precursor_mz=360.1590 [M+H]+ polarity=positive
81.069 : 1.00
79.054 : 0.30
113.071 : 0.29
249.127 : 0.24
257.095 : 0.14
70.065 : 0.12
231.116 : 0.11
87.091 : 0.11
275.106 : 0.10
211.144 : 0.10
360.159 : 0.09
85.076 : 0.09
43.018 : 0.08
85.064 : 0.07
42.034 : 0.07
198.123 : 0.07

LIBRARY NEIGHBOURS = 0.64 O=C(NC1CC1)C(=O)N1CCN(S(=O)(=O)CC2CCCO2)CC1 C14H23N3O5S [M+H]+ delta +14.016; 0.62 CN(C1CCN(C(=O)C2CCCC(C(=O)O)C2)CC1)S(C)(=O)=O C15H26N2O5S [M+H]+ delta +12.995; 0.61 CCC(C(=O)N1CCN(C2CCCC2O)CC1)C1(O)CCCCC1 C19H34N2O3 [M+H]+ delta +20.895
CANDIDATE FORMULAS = C15H25N3O5S (+0.6 ppm), C23H21NO3 (-1.2 ppm), C14H27ClFNO6 (+1.8 ppm), C13H30NO6PS (-4.0 ppm); 34 CHNOPSFCl formulas within 5 ppm
FORMULA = C15H25N3O5S
FRAGMENTS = 257.095 C11H17N2O3S+; 249.127 C10H21N2O3S+; 113.071 C5H9N2O+; 81.069 C6H9+; 79.054 C6H7+
SMILES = O=C(NC1CC1)C(=O)N1CCN(S(=O)(=O)CC2CCCCO2)CC1
INSTRUMENT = Orbitrap ID-X, MSn scans merged into one pseudo-MS2
COLLISION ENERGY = stepped or merged NCE 20/30/40/60
